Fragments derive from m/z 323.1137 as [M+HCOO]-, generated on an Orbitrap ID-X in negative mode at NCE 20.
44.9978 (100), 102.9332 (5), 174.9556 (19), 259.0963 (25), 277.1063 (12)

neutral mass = 278.1154
candidate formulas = C15H18O5 (+0.3 ppm), C13H20F2O2S (+1.0 ppm), C10H18F4O4 (+4.9 ppm); 12 CHNOPSFCl formulas within 5 ppm
formula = C15H18O5
precursor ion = C16H19O7-
smiles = CC1=C2C(O)C(=O)OC(c3ccoc3)C2(C)CCC1O
name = dictamdiol A
reported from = Dictamnus dasycarpus
